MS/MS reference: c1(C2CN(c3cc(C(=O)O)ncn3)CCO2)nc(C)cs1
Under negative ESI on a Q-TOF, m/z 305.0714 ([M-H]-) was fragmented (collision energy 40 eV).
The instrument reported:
	[70.9965,100]
	[95.0243,10]
	[98.0067,19]
	[140.0150,3]
	[153.0649,5]
	[164.0260,4]
	[183.0608,6]
	[217.0587,11]
CCS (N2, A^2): 182.0
